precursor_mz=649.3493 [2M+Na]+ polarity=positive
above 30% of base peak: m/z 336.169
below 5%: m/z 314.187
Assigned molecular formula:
C18H23N3O2
Which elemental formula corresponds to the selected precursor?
C36H46N6NaO4+
Product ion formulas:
336.169 C18H23N3NaO2+
Instrument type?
Bruker timsTOF Pro 2
Energy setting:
20 eV
CCS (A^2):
253.6
